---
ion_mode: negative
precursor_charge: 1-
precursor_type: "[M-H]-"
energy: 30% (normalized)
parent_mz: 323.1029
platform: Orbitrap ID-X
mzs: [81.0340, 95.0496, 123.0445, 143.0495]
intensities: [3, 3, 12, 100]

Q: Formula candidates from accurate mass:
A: C16H18F2N2OS (-1.9 ppm), C18H16N2O4 (-2.6 ppm), C9H15F3N8S (+2.9 ppm), C11H21FN4O2S2 (+3.6 ppm), C18H22ClFS (-4.0 ppm); 32 CHNOPSFCl formulas within 5 ppm
Q: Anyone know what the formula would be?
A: C18H16N2O4
Q: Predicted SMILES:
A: Cc1occc1C(=O)NNC(=O)COc1ccc2ccccc2c1
